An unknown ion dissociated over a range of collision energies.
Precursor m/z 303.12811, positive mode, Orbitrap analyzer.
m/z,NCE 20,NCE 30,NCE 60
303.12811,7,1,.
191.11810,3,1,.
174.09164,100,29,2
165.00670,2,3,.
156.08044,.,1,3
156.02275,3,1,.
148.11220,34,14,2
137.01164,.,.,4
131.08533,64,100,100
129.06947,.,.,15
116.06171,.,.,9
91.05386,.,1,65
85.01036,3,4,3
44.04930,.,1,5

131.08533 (C10H11+) becomes the base peak at high energy, while 174.09164 (C11H12NO+) holds that role at low energy.
Ion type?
[M+H]+
Provide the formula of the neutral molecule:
C15H18N4OS
Structure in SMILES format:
CC(NC(=O)N1Cc2ccccc2CC1C)c1csnn1
